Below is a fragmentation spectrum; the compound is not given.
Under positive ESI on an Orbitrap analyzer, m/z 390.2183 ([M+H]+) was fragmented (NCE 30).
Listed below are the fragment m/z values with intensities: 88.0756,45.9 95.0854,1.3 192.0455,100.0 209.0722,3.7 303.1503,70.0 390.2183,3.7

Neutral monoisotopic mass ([M+H]+): 390.2183 - 1.0073 = 389.2110 Da
Even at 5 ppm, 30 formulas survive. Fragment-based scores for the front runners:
C16H29ClFN7O +1.1 ppm, 100%
C21H28FN3O3 -1.1 ppm, 100%
C14H28FN9OS -2.9 ppm, 100%
C16H31N5O4S +3.5 ppm, 100%
The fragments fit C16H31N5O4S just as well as C21H28FN3O3, but the true formula is C21H28FN3O3 (-1.1 ppm, RDBE 9).
Main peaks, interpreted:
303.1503 C17H20FN2O2+, loss of morpholine (C4H9NO)
209.0722 C10H10FN2O2+, loss of C11H19NO
192.0455 C10H7FNO2+, loss of C11H22N2O
88.0756 C4H10NO+, loss of C17H19FN2O2
Pieces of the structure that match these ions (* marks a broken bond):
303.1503 *C1(CNC(=O)c2cc3c(cc2F)NC(=O)CC3)CCCCC1
209.0722 *NC(=O)c1cc2c(cc1F)NC(=O)CC2
192.0455 *C(=O)c1cc2c(cc1F)NC(=O)CC2
88.0756 *N1CCOCC1
Note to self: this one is O=C1CCc2cc(C(=O)NCC3(N4CCOCC4)CCCCC3)c(F)cc2N1, C21H28FN3O3.
